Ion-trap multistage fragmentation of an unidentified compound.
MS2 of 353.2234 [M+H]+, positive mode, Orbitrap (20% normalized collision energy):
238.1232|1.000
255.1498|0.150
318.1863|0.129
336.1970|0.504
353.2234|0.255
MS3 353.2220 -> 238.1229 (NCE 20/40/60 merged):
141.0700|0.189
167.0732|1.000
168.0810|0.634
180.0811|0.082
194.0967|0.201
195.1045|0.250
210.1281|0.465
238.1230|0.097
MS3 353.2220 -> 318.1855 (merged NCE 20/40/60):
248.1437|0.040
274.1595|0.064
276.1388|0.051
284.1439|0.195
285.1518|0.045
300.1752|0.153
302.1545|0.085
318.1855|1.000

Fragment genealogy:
C22H29N2O2+ -(C6H13NO)-> C16H16NO+
C22H29N2O2+ -(H5NO)-> C22H24NO+
Which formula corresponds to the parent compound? C22H28N2O2
Annotated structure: CC(C)c1ccc(-c2ccc(NC3CCC(O)CC3)c(C(N)=O)c2)cc1
Which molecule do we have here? Grp94 Inhibitor-1
